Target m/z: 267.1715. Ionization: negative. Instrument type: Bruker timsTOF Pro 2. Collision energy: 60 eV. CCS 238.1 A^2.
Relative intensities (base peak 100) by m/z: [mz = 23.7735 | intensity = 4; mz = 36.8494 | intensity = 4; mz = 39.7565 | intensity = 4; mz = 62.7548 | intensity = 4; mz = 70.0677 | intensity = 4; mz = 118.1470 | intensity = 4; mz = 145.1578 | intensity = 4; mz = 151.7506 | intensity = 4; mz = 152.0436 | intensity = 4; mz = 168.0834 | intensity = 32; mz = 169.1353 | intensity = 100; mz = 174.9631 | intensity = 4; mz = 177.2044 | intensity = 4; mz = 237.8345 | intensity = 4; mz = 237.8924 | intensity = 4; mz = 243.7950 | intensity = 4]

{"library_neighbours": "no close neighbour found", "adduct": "[M-H]-", "candidate_formulas": "C14H24N2O3 (+0.3 ppm), C11H25FN2O4 (-3.9 ppm), C7H21FN8O2 (+6.1 ppm), C12H23F3N2O (+9.4 ppm); 11 CHNOPSFCl formulas within 10 ppm", "formula": "C14H24N2O3", "fragments": "169.1353 C9H17N2O-; 70.0677 C4H8N-", "groups": "carboxylic acid; amide; tertiary amine; pyrrolidine", "smiles": "CC1CCC(NC(=O)CN2CCC(C(=O)O)C2)CC1"}
